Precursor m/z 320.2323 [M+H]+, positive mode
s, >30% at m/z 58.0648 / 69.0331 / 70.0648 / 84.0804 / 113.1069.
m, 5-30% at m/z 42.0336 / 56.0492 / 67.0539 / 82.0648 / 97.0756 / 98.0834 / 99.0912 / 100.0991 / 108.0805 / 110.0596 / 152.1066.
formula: C18H29N3O2
fragments: 152.1066 C9H14NO+; 113.1069 C6H13N2+; 98.0834 C5H10N2+; 84.0804 C5H10N+; 70.0648 C4H8N+; 69.0331 C4H5O+; 58.0648 C3H8N+; 56.0492 C3H6N+
smiles: N1(CC#CCOC2CCN(C(=O)C3CC3)CC2)CCN(C)CC1
instrument: Orbitrap ID-X
collision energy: 60% (normalized)
